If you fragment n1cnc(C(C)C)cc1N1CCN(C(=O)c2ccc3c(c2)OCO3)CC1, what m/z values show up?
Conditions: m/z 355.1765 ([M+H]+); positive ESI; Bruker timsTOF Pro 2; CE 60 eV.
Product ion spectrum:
Major (over 30%): 121.0289 149.0238 | Moderate (5 to 30%): 148.0872 218.0817 | Minor (up to 5%): 149.0952 164.1189
Collision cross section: 191.2
